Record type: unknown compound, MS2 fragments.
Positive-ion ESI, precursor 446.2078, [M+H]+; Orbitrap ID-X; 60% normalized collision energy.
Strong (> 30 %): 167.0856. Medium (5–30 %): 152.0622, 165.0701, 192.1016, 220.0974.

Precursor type [M+H]+; M(neutral) = 446.2078 - 1.0073 = 445.2005 Da.
Searched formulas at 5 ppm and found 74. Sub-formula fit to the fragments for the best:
C19H27N9O2S -0.7 ppm, 100%
C26H27N3O4 +0.8 ppm, 100%
C23H28FN3O5 -1.7 ppm, 100%
Equal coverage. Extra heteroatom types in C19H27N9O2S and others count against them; C26H27N3O4 stands (+0.8 ppm, RDBE 15).
The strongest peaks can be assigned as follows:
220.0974 C12H14NO3+, loss of C14H14N2O
192.1016 C11H14NO2+, loss of C15H14N2O2
167.0856 C13H11+, loss of C13H17N3O4
165.0701 C13H9+, loss of C13H19N3O4
Fragments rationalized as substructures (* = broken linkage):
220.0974 *C1CC(=O)N(c2ccc(OC)c(OC)c2)C1
167.0856 *C(c1ccccc1)c1ccccc1
165.0701 *C(c1ccccc1)c1ccccc1
Solution: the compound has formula C26H27N3O4 and SMILES COc1ccc(N2CC(NC(=O)NC(c3ccccc3)c3ccccc3)CC2=O)cc1OC.
